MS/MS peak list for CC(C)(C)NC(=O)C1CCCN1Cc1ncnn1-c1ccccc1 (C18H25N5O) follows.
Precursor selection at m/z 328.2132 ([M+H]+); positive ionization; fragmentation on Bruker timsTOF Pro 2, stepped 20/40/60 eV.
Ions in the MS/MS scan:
High (>30%): 183.150 [C10H19N2O+] 227.130 [C13H15N4+] 328.214 [C18H26N5O+]
Mid (5-30%): 70.066 [C4H8N+] 82.066 [C5H8N+] 86.097 [C5H12N+] 127.087 [C6H11N2O+] 131.061 158.072 [C9H8N3+]
Low (<5%): 272.151 [C14H18N5O+]
Ion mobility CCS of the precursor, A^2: 183.2
